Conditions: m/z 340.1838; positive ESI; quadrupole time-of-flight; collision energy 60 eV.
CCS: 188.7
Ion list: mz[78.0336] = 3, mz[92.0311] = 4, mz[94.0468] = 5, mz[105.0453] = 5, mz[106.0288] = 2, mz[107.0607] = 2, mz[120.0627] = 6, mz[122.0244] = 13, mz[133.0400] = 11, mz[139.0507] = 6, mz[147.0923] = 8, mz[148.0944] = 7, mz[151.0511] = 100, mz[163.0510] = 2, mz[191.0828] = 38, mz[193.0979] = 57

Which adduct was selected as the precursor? [M+H]+
Elemental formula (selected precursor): C17H24F2N3O2+
Note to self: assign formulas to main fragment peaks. 193.0979 C10H13N2O2+; 191.0828 C10H11N2O2+; 151.0511 C7H7N2O2+
Ion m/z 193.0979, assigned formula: C10H13N2O2+
Best-fit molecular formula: C17H23F2N3O2
Structure, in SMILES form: O=C(OC1CCN(CC(F)F)CC1)c1ccc(N2CCCC2)nc1
